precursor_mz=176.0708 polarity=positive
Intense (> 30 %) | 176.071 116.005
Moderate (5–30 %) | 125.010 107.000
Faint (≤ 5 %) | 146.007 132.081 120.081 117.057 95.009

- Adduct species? [M+H]+
- Neutral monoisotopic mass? 175.0633
- Candidate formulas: C10H9NO2 (+1.1 ppm)
- Composition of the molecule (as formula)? C10H9NO2
- Can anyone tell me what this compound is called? 7-Amino-4-methylcoumarin
- Structural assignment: Cc1cc(=O)oc2cc(N)ccc12
- Instrument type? Orbitrap ID-X
- Collision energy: NCE 20%
